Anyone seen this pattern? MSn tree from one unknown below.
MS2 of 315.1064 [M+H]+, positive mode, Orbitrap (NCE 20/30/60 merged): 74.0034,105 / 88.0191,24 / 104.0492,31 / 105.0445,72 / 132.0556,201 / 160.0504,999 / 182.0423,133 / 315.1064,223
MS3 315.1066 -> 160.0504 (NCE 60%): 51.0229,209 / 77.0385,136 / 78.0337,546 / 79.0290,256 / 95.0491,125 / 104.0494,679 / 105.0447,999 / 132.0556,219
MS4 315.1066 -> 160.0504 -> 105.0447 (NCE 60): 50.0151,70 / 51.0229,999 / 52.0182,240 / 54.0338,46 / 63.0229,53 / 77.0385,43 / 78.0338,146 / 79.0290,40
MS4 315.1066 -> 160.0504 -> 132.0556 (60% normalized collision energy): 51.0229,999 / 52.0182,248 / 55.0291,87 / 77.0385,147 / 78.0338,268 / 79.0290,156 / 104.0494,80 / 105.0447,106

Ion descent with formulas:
C13H14F3N4O2+ -(C5H8F3NO)-> C8H6N3O+ -(C2HNO)-> C6H5N2+
C13H14F3N4O2+ -(C5H8F3NO)-> C8H6N3O+ -(CO)-> C7H6N3+
1. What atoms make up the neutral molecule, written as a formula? C13H13F3N4O2
2. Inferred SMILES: C1C(C(F)(F)F)OCCN1C(=O)c1cnn2ccc(N)cc12
